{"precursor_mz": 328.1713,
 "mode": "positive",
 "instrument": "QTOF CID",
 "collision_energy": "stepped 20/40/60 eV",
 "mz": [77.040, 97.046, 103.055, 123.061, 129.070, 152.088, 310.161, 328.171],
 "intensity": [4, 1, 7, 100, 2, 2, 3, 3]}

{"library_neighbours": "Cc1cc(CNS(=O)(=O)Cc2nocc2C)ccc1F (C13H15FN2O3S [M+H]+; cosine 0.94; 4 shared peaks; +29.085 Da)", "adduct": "[M+H]+", "candidate_formulas": "C14H28Cl2FN3 (-1.2 ppm), C20H22FNO2 (+1.7 ppm), C10H23F2N7OS (-3.9 ppm); 33 CHNOPSFCl formulas within 10 ppm", "formula": "C20H22FNO2", "precursor_ion": "C20H23FNO2+", "fragments": "310.161 C20H21FNO+, 123.061 C8H8F+", "smiles": "Cc1ccc(F)c(CN(C)C(=O)C2(O)CCc3ccccc3C2)c1"}
